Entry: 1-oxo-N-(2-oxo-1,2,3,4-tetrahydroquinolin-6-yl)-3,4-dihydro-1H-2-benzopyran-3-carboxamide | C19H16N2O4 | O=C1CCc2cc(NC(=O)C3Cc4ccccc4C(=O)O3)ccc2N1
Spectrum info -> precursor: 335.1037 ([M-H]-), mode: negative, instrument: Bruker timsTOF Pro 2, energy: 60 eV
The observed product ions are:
105.0458 (7), 133.0415 (45), 134.0254 (8), 142.0309 (6), 143.0617 (13), 157.0403 (8), 159.0568 (17), 160.0644 (44), 160.0733 (6), 161.0723 (100), 169.0397 (6), 183.0557 (4), 185.0356 (22), 185.0723 (9), 187.0526 (47), 199.0525 (11)
